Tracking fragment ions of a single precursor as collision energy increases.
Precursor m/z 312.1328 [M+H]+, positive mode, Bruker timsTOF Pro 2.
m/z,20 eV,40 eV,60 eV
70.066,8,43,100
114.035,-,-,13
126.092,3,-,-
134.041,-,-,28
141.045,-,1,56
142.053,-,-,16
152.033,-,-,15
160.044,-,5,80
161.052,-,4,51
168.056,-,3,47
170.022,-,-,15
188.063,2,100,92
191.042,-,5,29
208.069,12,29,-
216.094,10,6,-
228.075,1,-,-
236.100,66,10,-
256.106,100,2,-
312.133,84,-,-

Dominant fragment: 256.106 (C12H13F3N3+) at low energy, 70.066 (C4H8N+) at high energy.
fragments	256.106 C12H13F3N3+; 170.022 C8H3F3N+; 161.052 C9H6FN2+; 141.045 C9H5N2+; 70.066 C4H8N+
formula	C15H16F3N3O
smiles	CCC(=O)N1CCC(Nc2cc(C#N)ccc2C(F)(F)F)C1
